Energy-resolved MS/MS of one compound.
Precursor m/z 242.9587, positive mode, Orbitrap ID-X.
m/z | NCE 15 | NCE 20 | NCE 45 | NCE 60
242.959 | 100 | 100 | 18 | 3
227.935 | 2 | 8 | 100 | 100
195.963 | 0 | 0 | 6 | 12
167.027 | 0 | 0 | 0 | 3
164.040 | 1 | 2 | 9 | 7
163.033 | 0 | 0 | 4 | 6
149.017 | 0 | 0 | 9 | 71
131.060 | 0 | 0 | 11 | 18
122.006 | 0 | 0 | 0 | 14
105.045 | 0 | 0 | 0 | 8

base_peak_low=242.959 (C8H8BrN2S+); base_peak_high=227.935 (C7H5BrN2S+)
Adduct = [M+H]+
Fragments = 227.935 C7H5BrN2S+; 195.963 C7H5BrN2+; 149.017 C7H5N2S+
Formula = C8H7BrN2S
Smiles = CSc1nc2ccc(Br)cc2[nH]1
Name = 6-bromo-2-methylsulfanyl-1H-benzimidazole
